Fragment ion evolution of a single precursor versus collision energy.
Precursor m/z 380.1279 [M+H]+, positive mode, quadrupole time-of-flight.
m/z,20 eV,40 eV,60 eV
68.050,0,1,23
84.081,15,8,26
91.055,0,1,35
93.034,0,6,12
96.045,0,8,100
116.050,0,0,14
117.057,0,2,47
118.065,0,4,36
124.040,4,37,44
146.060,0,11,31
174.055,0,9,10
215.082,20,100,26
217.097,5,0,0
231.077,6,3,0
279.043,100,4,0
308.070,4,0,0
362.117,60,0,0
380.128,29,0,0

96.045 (C5H6NO+) becomes the base peak at high energy, while 279.043 (C12H11N2O4S+) holds that role at low energy.
Which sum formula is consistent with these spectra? C17H21N3O5S
Give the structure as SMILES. Cc1nc(C)c(C(=O)Nc2ccc(S(=O)(=O)N3CCCC(O)C3)cc2)o1
